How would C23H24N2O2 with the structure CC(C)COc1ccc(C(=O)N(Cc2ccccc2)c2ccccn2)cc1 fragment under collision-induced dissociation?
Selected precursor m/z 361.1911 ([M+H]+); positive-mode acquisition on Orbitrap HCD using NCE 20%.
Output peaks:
91.0540  999 = C7H7+
121.0395  774 = C6H5N2O+
361.1909  754 = C23H25N2O2+
177.0910  605 = C11H13O2+
266.1536  187 = C18H20NO+
253.1333  159 = C16H17N2O+
211.0871  54 = C13H11N2O+
